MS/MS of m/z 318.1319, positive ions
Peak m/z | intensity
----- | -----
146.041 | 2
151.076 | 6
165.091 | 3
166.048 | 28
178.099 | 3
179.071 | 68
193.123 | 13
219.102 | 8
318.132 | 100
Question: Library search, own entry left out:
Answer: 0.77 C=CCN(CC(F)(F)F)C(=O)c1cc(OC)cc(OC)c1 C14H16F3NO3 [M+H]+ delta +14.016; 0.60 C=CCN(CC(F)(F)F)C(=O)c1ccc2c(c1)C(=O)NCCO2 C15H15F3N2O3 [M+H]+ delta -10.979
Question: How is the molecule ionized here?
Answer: [M+H]+
Question: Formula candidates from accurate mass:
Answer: C10H24FN3O3S2 (+1.0 ppm), C15H18F3NO3 (+2.4 ppm), C11H25Cl2N3O3 (-8.4 ppm); 46 CHNOPSFCl formulas within 10 ppm
Question: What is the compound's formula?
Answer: C15H18F3NO3
Question: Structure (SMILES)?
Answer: C=CCN(CC(F)(F)F)C(=O)c1cc(OC)c(C)c(OC)c1
Question: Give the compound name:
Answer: 3,5-dimethoxy-4-methyl-N-(prop-2-en-1-yl)-N-(2,2,2-trifluoroethyl)benzamide
Question: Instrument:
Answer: Bruker timsTOF Pro 2
Question: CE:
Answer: 20 eV
Question: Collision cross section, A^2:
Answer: 168.4
